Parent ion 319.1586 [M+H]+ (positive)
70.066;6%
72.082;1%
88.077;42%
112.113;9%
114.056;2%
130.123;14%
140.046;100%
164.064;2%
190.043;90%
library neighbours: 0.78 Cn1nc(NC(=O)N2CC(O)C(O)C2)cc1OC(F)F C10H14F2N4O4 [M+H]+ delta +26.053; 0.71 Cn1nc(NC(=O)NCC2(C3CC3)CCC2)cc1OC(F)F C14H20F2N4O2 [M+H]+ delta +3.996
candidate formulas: C16H22N4OS (-0.3 ppm), C13H20F2N4O3 (+3.1 ppm), C10H25Cl2FN6 (+3.6 ppm), C21H19FN2 (-6.0 ppm), C16H19FN4O2 (+6.7 ppm); 33 CHNOPSFCl formulas within 10 ppm
formula: C13H20F2N4O3
smiles: CC1CCN(C(=O)Nc2cc(OC(F)F)n(C)n2)CC(C)O1
instrument: Bruker timsTOF Pro 2
collision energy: 40 eV
ccs: 174.0
